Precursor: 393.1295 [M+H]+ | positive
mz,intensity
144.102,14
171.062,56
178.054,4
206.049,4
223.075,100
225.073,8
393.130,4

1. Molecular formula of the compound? C16H22F2N2O5S
2. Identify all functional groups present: ester, methoxy, sulfonamide, benzene ring, piperidine
3. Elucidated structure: COC(=O)C1CCN(S(=O)(=O)NC(C)c2ccc(OC(F)F)cc2)CC1
4. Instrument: Bruker timsTOF Pro 2
5. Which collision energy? 20 eV
6. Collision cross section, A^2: 177.9
